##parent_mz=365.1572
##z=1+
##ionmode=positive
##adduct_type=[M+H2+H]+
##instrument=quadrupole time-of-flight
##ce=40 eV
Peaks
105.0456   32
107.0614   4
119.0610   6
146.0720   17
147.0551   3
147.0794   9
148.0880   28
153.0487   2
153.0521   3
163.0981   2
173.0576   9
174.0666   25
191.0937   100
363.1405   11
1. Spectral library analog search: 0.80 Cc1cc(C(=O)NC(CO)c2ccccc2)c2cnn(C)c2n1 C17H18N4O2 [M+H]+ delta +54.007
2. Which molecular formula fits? C18H17F3N4O
3. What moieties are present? amide; benzene ring; pyridine; pyrazole; trifluoromethyl
4. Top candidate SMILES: Cc1cc(C(=O)NC(C)c2cccc(C(F)(F)F)c2)c2cnn(C)c2n1
5. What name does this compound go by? 1,6-dimethyl-N-{1-[3-(trifluoromethyl)phenyl]ethyl}-1H-pyrazolo[3,4-b]pyridine-4-carboxamide
